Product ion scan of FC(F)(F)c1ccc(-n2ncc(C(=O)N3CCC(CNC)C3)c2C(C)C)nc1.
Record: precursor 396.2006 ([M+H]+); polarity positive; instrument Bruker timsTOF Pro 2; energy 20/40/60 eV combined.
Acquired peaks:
strong (>30%): 282.0868 396.2017
medium (5-30%): 254.0912 146.0220
weak (<5%): 264.0755 213.0648 227.0803 237.0649 211.0595 238.0609 214.0662 141.1029
Ion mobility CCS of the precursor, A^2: 197.4
